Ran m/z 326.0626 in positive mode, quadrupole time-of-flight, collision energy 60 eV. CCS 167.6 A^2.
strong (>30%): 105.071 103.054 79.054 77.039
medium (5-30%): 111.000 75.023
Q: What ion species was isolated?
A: [M+H]+
Q: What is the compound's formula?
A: C15H16ClNO3S
Q: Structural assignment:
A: COc1ccc(Cl)cc1S(=O)(=O)NCCc1ccccc1
